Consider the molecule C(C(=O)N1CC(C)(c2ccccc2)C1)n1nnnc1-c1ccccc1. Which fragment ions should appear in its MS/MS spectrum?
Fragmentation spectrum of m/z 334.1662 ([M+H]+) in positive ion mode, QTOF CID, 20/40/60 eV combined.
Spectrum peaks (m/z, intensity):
- Dominant: 91.055, 104.050, 188.108, 334.167
- Intermediate: 77.039, 105.070, 131.086, 160.113, 231.125, 291.150
- Minor: 115.055, 116.062, 118.066, 128.062, 129.070, 146.097
Ion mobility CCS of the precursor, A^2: 184.4
